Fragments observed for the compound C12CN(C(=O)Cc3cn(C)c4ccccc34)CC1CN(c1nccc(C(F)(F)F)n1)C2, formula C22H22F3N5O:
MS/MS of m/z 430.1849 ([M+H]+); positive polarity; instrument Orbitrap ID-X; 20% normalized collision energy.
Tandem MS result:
mz	430.1842	144.0807	259.1165	172.0756
Relative	100	56	49	14
assignment	C22H23F3N5O+	C10H10N+	C11H14F3N4+	C11H10NO+
